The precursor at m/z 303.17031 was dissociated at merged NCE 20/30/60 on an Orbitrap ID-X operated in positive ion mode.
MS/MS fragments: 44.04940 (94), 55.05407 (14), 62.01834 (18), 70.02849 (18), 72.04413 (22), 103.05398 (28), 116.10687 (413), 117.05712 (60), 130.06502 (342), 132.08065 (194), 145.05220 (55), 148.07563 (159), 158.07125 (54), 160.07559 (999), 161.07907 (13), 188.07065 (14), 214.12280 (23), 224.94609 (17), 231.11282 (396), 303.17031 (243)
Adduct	[M+H]+
Formula	C17H22N2O3
Rdbe	8
Groups	amide, methoxy, benzene ring, indole, morpholine
Smiles	C1OCCN(C(=O)Cc2c[nH]c3cccc(OC)c23)C1(C)C
